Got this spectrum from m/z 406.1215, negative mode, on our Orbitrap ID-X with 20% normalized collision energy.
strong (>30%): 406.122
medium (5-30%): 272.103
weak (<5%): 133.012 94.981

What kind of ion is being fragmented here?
[M-H]-
Mass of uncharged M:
407.1304
Suggest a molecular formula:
C22H21N3O3S
MS2 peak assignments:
272.103 C14H14N3O3-; 133.012 C8H5S-
What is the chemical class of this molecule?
1-benzothiophenes
Identify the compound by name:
ANA-12
Translate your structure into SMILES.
O=C(Nc1ccccc1C(=O)NC1CCCCNC1=O)c1cc2ccccc2s1
